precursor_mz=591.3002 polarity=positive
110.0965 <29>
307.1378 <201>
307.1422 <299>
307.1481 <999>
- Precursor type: [2M+Na]+
- Deduce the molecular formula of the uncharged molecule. C14H24N2O2S
- What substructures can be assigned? amide, methoxy, thiazole
- Give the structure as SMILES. CCC(COC)NC(=O)Cc1csc(C(C)(C)C)n1
- Which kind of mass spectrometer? Bruker timsTOF Pro 2
- Collision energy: 60 eV
- CCS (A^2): 251.5
